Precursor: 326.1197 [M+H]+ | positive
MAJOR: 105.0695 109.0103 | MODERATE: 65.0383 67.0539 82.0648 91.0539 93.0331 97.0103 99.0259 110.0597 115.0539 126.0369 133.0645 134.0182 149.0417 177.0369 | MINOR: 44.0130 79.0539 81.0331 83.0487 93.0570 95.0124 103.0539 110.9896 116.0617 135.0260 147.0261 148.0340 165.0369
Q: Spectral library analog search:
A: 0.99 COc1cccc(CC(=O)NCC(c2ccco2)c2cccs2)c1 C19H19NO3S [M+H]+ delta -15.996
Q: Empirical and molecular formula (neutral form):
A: C19H19NO2S
Q: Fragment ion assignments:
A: 177.0369 C10H9OS+; 126.0369 C6H8NS+; 115.0539 C9H7+; 110.0597 C6H8NO+; 109.0103 C6H5S+; 105.0695 C8H9+; 93.0331 C6H5O+; 91.0539 C7H7+
Q: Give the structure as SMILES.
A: O=C(CCc1ccccc1)NCC(c1ccco1)c1cccs1
Q: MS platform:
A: Orbitrap ID-X
Q: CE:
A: NCE 60%
